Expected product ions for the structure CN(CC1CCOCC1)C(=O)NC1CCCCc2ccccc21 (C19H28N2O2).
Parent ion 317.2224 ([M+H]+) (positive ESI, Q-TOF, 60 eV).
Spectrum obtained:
65.039 3 C5H5+
69.070 7 C5H9+
77.039 6 C6H5+
79.054 10 C6H7+
81.070 10 C6H9+
82.065 6 C5H8N+
91.055 95 C7H7+
99.081 23 C6H11O+
103.055 13 C8H7+
105.071 60 C8H9+
110.097 2 C7H12N+
115.055 45 C9H7+
116.062 25 C9H8+
117.071 100 C9H9+
127.055 4 C10H7+
128.063 18 C10H8+
129.070 23 C10H9+
130.078 46 C10H10+
143.086 14 C11H11+
145.102 49 C11H13+
CCS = 177.5
